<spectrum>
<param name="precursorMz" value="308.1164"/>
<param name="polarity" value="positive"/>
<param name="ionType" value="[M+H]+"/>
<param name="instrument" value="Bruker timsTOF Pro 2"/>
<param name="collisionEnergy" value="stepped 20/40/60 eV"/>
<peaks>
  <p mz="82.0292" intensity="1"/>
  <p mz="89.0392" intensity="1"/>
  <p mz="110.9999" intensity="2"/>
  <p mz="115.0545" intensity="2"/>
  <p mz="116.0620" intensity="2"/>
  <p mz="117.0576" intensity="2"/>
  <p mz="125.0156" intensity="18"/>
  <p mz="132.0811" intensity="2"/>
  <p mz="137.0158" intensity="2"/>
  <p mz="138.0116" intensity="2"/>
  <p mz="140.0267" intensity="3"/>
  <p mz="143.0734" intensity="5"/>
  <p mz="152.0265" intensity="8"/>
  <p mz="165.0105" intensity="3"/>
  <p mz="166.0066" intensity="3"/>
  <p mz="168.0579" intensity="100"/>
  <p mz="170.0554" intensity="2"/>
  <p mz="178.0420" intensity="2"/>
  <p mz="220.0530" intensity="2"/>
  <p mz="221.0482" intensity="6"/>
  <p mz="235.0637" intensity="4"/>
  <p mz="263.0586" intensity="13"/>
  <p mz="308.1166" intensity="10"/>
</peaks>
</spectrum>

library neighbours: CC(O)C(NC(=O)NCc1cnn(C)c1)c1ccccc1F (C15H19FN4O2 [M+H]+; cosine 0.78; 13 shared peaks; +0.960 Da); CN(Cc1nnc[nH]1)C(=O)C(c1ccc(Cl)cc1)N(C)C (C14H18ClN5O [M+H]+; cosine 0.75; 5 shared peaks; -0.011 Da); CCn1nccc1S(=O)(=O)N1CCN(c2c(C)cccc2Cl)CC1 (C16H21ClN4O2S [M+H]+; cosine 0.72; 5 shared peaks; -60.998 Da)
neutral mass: 307.1088
candidate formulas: C10H15F2N5O4 (-0.3 ppm), C15H18ClN3O2 (+1.2 ppm), C8H20F2N3O5P (-5.7 ppm), C8H12F3N9O (-8.4 ppm), C18H14FN3O (-9.7 ppm); 42 CHNOPSFCl formulas within 10 ppm
formula: C15H18ClN3O2
fragments: 263.0586 C13H12ClN2O2+, 221.0482 C11H10ClN2O+, 168.0579 C9H11ClN+, 152.0265 C8H7ClN+, 125.0156 C7H6Cl+
smiles: Cc1cc(CNC(=O)C(c2ccc(Cl)cc2)N(C)C)no1
